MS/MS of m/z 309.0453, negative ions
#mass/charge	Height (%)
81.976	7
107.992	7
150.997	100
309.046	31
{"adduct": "[M-H]-", "formula": "C15H10N4O2S", "groups": "benzene ring, thiophene, pyrimidine", "smiles": "O=c1[nH]c2ccccc2nc1Cn1cnc2ccsc2c1=O", "instrument": "Bruker timsTOF Pro 2", "collision_energy": "stepped 20/40/60 eV", "ccs": "170.4"}
